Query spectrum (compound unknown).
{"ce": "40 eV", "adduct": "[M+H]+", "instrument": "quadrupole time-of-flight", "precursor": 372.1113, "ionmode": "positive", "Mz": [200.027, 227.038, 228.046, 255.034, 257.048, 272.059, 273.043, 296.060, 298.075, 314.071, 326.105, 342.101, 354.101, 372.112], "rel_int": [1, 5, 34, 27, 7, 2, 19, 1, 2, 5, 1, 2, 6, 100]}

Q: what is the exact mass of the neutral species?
371.1037
Precursor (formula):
C19H19ClN3O3+
Dominant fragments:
354.101 C19H17ClN3O2+, 314.071 C16H13ClN3O2+, 257.048 C14H10ClN2O+, 255.034 C14H8ClN2O+, 227.038 C13H8ClN2+
What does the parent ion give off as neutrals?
H2O (water) to 354.101
Based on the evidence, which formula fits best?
C19H18ClN3O3
What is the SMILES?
O=C(c1ccc2ncn(-c3ccc(Cl)cc3)c2c1)N1CC(O)CC1CO
